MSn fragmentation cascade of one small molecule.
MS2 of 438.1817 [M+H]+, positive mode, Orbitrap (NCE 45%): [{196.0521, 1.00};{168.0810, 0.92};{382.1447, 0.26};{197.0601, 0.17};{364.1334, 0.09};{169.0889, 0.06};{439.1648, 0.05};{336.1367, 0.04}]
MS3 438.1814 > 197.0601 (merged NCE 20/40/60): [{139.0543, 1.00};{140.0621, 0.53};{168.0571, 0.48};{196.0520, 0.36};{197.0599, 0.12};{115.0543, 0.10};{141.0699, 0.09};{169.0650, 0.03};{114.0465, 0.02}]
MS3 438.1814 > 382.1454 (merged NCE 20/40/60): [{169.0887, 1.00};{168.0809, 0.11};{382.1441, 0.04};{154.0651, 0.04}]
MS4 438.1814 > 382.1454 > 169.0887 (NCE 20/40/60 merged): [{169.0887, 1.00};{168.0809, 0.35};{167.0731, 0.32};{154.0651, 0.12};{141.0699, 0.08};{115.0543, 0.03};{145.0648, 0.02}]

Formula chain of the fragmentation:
C27H24N3O3+ -(C14H15N3O)-> C13H9O2+
C27H24N3O3+ -(C2H4N2)-> C25H20NO3+ -(C13H9O3)-> C12H11N+
{"formula": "C27H23N3O3", "smiles": "c1cc(OC(=O)N(C)Cc2cccc(-c3ccncc3)c2)ccc1-c1ccc(C(N)=O)cc1"}
